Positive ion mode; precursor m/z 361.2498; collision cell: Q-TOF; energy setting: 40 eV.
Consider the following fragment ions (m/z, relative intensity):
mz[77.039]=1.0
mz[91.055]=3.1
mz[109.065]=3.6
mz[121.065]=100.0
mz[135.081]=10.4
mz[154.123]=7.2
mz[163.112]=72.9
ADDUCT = [M+H]+
NEUTRAL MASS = 360.2413
PRECURSOR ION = C21H33N2O3+
DIAGNOSTIC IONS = 91.055 = benzyl/tropylium
FORMULA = C21H32N2O3
SMILES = COc1ccc(C(NC(=O)CN2CCOC3(CCCC3)C2)C(C)C)cc1
NAME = N-[1-(4-methoxyphenyl)-2-methylpropyl]-2-{6-oxa-9-azaspiro[4.5]decan-9-yl}acetamide
